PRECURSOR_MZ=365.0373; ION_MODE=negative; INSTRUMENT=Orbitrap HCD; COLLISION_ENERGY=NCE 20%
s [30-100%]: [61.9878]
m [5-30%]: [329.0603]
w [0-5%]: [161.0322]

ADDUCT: [M+Cl]-
FORMULA: C16H12ClFN4O
SMILES: O=C(NCc1ccc(F)c(Cl)c1)c1ccc(-n2cccn2)nc1
